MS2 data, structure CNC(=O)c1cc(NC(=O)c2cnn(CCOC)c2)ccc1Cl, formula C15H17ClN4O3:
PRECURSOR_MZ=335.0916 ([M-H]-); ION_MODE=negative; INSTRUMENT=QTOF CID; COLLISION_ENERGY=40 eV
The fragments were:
66.0351=0.09 "C4H4N-"
90.0350=0.05 "C6H4N-"
93.0458=0.78 "C5H5N2-"
119.0606=0.03 "C7H7N2-"
120.0451=0.04 "C7H6NO-"
125.0715=0.55 "C6H9N2O-"
145.0421=0.07
147.0563=1.00 "C8H7N2O-"
151.9914=0.11 "C7H3ClNO-"
183.0338=0.58 "C8H8ClN2O-"
209.0095=0.02
242.0955=0.15 "C13H12N3O2-"
CCS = 189.7
